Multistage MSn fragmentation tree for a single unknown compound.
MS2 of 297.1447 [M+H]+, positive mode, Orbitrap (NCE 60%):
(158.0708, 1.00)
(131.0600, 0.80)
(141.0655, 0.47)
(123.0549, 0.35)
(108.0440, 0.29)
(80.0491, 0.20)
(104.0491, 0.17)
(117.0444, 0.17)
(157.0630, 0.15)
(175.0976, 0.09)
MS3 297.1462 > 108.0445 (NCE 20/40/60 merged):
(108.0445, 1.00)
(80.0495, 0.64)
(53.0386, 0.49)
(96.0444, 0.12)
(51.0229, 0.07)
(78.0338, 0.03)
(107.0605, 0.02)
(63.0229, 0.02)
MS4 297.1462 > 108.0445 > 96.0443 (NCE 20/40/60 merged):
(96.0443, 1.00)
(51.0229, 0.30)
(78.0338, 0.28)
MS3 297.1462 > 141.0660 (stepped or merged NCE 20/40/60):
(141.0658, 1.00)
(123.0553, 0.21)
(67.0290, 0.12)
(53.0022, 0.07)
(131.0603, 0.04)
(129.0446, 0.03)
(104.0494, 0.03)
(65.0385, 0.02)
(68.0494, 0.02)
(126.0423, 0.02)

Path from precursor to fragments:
C15H17N6O+ -(C9H11N5)-> C6H6NO+ -(C)-> C5H6NO+
{"formula": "C15H16N6O", "smiles": "CCc1cc(C(=O)NCc2cccnc2-n2ccnc2)n[nH]1"}
